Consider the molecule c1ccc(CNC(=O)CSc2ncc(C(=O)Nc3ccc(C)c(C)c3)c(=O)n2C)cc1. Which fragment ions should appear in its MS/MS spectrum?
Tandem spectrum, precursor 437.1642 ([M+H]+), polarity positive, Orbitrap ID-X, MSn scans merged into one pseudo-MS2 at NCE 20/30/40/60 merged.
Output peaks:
334.0857;1000 330.0907;606 [C16H16N3O3S+] 91.0541;542 [C7H7+] 437.1645;135 [C23H25N4O3S+] 316.0752;125 [C15H14N3O3S+] 202.0862;113 107.0490;99 183.0223;82 [C7H7N2O2S+]
